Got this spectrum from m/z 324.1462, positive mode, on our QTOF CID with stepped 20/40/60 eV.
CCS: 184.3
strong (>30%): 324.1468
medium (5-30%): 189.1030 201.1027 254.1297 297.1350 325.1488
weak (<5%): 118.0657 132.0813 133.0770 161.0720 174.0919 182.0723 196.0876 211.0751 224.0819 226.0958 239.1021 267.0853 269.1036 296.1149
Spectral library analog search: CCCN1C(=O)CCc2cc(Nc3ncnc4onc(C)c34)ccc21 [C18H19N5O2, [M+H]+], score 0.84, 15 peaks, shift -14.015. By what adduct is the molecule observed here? [M+H]+. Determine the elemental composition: C17H17N5O2. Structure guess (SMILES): CCN1C(=O)CCc2cc(Nc3ncnc4onc(C)c34)ccc21.
